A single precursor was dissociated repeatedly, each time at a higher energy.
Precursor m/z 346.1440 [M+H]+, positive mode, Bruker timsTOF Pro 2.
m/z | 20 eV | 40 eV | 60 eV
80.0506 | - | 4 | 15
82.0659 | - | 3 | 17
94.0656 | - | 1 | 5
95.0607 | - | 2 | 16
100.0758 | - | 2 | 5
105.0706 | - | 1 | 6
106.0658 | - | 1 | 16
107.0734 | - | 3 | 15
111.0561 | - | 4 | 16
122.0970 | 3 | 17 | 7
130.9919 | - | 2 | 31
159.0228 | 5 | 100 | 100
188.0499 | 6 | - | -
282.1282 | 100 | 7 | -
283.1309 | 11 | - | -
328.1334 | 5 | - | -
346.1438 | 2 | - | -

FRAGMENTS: 282.1282 C13H20N3O2S+, 130.9919 C3H3N2O2S+, 122.0970 C8H12N+, 95.0607 C5H7N2+, 82.0659 C5H8N+, 80.0506 C5H6N+
FORMULA: C14H23N3O5S
SMILES: CCn1cc(S(=O)(=O)N2CCC(O)(C(C)(C)C(=O)O)CC2)cn1
NAME: 2-{1-[(1-ethyl-1H-pyrazol-4-yl)sulfonyl]-4-hydroxypiperidin-4-yl}-2-methylpropanoic acid
